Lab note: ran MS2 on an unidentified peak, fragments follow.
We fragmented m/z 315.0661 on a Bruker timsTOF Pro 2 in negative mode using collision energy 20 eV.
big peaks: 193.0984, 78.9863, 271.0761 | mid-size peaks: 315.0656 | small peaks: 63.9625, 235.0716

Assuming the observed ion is [M-H]-, M is 315.0661 + 1.0073 = 316.0734 Da.
formula_candidates=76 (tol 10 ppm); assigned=C12H16N2O6S; error=+1.5 ppm; rdbe=6
Top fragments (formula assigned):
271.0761 C11H15N2O4S-, loss of carbon dioxide (CO2)
193.0984 C10H13N2O2-, loss of C2H2O4S
78.9863 CH3O2S-, loss of C11H12N2O4
63.9625 O2S-, loss of C12H15N2O4
Which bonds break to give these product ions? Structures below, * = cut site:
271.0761 *c1ccc(CNC(=O)C2CCCN2S(C)(=O)=O)o1
193.0984 *c1ccc(CNC(=O)C2CCCN2*)o1
78.9863 *S(C)(=O)=O
ID: CS(=O)(=O)N1CCCC1C(=O)NCc1ccc(C(=O)O)o1  FORMULA: C12H16N2O6S
Chiral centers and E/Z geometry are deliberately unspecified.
